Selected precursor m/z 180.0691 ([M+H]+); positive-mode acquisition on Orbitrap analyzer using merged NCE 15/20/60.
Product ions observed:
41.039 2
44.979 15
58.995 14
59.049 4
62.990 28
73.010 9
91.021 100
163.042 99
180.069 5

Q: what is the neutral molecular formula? C6H13NO3S
Substructures: carboxylic acid, alcohol, primary amine, thioether
Name: Fudosteine
Molecular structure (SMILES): S(CCCO)CC(N)C(=O)O
